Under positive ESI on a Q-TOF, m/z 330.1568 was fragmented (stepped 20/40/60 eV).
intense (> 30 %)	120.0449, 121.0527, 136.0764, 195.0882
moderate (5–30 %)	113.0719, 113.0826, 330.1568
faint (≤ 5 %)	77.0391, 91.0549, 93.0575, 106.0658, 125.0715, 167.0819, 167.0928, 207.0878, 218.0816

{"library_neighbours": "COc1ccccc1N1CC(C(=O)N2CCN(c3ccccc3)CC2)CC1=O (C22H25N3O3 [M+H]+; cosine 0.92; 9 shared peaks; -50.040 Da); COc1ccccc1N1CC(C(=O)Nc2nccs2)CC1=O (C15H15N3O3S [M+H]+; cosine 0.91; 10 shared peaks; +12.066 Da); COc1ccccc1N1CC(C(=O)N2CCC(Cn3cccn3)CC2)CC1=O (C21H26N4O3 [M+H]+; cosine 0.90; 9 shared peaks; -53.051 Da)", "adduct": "[M+H]+", "candidate_formulas": "C16H19N5O3 (+2.2 ppm), C16H27NO2S2 (+3.7 ppm), C15H23NO7 (+6.3 ppm), C13H25F2NO4S (+7.0 ppm); 41 CHNOPSFCl formulas within 10 ppm", "formula": "C16H19N5O3", "precursor_ion": "C16H20N5O3+", "fragments": "195.0882 C8H11N4O2+; 136.0764 C8H10NO+; 121.0527 C5H5N4+", "groups": "amide, lactam, methoxy, benzene ring", "smiles": "COc1ccccc1N1CC(C(=O)Nc2nnn(C)c2C)CC1=O"}
